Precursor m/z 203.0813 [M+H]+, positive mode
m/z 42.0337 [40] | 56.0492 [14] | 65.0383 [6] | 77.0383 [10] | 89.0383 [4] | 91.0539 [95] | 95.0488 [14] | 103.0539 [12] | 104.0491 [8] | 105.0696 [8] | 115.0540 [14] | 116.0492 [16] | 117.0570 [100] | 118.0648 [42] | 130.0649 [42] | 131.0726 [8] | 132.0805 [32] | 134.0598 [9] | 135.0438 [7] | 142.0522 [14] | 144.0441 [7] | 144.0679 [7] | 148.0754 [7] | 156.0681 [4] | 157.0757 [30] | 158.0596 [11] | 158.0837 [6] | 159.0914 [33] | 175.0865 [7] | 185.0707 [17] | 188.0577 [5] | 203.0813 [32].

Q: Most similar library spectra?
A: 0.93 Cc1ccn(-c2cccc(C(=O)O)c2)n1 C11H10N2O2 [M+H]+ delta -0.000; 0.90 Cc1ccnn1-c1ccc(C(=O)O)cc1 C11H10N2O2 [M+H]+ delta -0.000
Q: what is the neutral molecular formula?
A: C11H10N2O2
Q: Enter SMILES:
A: Cn1cc(-c2cccc(C(=O)O)c2)cn1
Q: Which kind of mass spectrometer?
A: Orbitrap ID-X
Q: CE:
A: 45% (normalized)
